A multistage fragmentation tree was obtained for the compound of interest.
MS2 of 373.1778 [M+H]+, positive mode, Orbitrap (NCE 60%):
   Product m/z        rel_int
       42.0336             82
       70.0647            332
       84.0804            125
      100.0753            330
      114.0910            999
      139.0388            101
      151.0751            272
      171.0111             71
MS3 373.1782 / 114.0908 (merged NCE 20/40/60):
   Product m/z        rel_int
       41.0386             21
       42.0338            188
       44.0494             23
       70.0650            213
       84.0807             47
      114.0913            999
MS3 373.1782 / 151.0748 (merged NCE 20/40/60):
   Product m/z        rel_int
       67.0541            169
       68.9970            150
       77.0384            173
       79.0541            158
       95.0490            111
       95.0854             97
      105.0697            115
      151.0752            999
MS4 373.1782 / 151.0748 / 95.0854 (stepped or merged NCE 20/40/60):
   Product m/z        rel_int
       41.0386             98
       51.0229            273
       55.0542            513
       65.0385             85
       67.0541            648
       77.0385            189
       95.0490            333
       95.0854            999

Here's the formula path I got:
C17H29N2O5S+, minus C11H17NO4S gives C6H12NO+
C17H29N2O5S+, minus C8H18N2O3S gives C9H11O2+, minus C2O2 gives C7H11+
- Which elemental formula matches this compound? C17H28N2O5S
- Candidate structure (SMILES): CCOc1cc(S(=O)(=O)NCCN2CCOCC2)c(OCC)cc1C
- Identify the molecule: 2,5-diethoxy-4-methyl-N-[2-(4-morpholinyl)ethyl]benzenesulfonamide
